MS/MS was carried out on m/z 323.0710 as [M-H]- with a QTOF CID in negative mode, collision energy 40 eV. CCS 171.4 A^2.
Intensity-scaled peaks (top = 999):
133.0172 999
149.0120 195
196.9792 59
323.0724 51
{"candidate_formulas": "C14H16N2O5S (+0.9 ppm), C13H14FN4O3P (-1.5 ppm), C10H12N8O3S (+9.2 ppm); 89 CHNOPSFCl formulas within 10 ppm", "formula": "C14H16N2O5S", "smiles": "O=c1[nH]c2ccc(S(=O)(=O)N3CCOCC3C3CC3)cc2o1"}
